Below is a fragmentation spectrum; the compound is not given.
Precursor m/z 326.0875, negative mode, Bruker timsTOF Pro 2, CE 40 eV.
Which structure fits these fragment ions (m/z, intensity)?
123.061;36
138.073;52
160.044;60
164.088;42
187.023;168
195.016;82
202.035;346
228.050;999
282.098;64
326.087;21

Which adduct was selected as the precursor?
[M-H]-
Identify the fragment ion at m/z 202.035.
C8H9FNO2S-
Determine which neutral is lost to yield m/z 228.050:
C5H6O2
What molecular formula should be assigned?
C15H18FNO4S
Annotated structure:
Cc1cc(S(=O)(=O)N2C3CCC2C(C(=O)O)C3)cc(C)c1F
